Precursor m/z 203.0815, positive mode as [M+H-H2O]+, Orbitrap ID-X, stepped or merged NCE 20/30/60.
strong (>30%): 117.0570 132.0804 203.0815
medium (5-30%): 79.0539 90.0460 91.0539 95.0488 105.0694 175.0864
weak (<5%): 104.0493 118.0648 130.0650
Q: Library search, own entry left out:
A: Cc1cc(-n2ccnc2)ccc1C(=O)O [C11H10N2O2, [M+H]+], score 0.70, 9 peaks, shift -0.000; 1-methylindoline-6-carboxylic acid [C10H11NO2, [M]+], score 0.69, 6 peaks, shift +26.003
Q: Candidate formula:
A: C11H12N2O3
Q: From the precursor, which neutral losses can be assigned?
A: CO (carbon monoxide) to 175.0864
Q: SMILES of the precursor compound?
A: Cc1c(C(=O)O)cccc1N1CCNC1=O
